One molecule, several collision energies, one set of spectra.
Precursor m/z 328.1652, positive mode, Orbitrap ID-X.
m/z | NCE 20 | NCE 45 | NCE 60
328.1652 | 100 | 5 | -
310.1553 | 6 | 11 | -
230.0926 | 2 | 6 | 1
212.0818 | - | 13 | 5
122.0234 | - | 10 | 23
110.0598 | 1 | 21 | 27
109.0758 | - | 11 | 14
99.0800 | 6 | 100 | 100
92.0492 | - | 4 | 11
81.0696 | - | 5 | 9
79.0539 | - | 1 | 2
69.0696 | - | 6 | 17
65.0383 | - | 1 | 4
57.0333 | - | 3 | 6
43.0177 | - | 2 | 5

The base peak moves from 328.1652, C18H22N3O3+, at the lowest energy to 99.0800, C6H11O+, at the highest.
{"adduct": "[M+H]+", "fragments": "310.1553 C18H20N3O2+, 212.0818 C12H10N3O+, 122.0234 C6H4NO2+, 110.0598 C6H8NO+, 109.0758 C6H9N2+, 99.0800 C6H11O+, 92.0492 C6H6N+, 69.0696 C5H9+", "formula": "C18H21N3O3", "smiles": "Cc1cccc(NC(=O)c2ccc(OCC3CCOCC3)nc2)n1"}
